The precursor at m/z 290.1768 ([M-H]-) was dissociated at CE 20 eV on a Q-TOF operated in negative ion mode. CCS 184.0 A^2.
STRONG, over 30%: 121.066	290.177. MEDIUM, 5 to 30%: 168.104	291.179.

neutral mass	291.1834
formula	C17H25NO3
smiles	Cc1cccc(C)c1OC1CCN(CCCC(=O)O)CC1
